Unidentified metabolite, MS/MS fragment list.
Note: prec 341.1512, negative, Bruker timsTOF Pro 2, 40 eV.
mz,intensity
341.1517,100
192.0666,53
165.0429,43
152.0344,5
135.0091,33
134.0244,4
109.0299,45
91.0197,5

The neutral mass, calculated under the [M-H]- assumption, is 341.1512 + 1.0073 = 342.1585 Da.
Note: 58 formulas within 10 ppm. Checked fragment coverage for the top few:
C12H22N8O2S -0.5 ppm, 100%
C19H22N2O4 +1.5 ppm, 100%
C16H23FN2O5 -1.8 ppm, 100%
C14H23ClN6O2 +4.0 ppm, 100%
C13H23N6O3P +4.5 ppm, 100%
Fragment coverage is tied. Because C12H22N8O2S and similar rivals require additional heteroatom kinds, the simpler C19H22N2O4 is chosen (+1.5 ppm; RDBE 10).
Working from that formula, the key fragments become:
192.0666 C10H10NO3-, loss of C9H11NO
165.0429 C8H7NO3-, loss of C11H14NO
152.0344 C7H6NO3-, loss of C12H15NO
135.0091 C7H3O3-, loss of C12H18N2O
134.0244 C7H4NO2-, loss of C12H17NO2
109.0299 C6H5O2-, loss of C13H16N2O2
91.0197 C6H3O-, loss of C13H18N2O3
Fragment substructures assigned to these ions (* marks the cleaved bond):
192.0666 *CC(*)CNC(=O)c1ccc(O)cc1O
165.0429 *CNC(=O)c1ccc(O)cc1O
152.0344 *NC(=O)c1ccc(O)cc1O
135.0091 *C(=O)c1ccc(O)cc1O
Final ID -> O=C(NCC1CC(O)CN1Cc1ccccc1)c1ccc(O)cc1O | C19H22N2O4
